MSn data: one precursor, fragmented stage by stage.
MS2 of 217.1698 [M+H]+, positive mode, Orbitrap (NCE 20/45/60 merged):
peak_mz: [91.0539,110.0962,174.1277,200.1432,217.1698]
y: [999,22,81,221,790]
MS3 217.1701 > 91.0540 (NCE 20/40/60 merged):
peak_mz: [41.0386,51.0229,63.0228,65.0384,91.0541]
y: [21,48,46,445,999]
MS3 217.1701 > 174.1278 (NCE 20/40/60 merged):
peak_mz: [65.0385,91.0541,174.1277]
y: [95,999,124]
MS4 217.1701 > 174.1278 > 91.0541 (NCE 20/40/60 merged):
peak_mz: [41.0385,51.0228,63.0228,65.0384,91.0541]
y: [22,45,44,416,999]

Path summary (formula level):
C14H21N2+ -(C7H14N2)-> C7H7+
C14H21N2+ -(C2H5N)-> C12H16N+ -(C5H9N)-> C7H7+
1. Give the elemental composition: C14H20N2
2. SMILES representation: c1cccc(CN2C3CCC2CC(N)C3)c1
